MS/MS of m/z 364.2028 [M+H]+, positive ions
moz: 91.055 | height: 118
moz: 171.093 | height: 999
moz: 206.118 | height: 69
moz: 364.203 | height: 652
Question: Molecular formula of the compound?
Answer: C22H25N3O2
Question: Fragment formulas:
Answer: 206.118 C12H16NO2+, 171.093 C11H11N2+, 91.055 C7H7+
Question: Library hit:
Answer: [(1-benzyl-1H-imidazol-2-yl)methyl][(2,3-dihydro-1,4-benzodioxin-2-yl)methyl]ethylamine
Question: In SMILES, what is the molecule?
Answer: c1cccc(Cn2ccnc2CN(CC)CC2COc3ccccc3O2)c1
Question: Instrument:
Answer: Bruker timsTOF Pro 2
Question: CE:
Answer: 20 eV
Question: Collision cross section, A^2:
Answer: 184.3
